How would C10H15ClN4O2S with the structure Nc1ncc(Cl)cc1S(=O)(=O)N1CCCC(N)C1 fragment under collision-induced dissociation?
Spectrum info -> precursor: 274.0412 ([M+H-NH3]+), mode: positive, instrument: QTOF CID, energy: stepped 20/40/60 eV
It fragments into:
large [over 30%]: m/z 82.064 [C5H8N+] 84.082 [C5H10N+] 99.995 127.007 [C5H4ClN2+] 143.011 219.995 [C6H7ClN3O2S+]
